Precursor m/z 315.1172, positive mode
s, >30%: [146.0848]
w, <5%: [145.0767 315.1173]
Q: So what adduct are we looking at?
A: [M+H]+
Q: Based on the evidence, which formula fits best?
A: C17H18N2O2S
Q: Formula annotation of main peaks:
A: 146.0848 C9H10N2+
Q: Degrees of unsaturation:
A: 10
Q: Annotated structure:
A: COCc1ccc(S(=O)Cc2cn3cccc(C)c3n2)cc1
Q: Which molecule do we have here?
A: 2-{[4-(methoxymethyl)benzenesulfinyl]methyl}-8-methylimidazo[1,2-a]pyridine
Q: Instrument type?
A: Bruker timsTOF Pro 2
Q: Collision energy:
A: 20 eV
Q: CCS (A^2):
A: 169.7
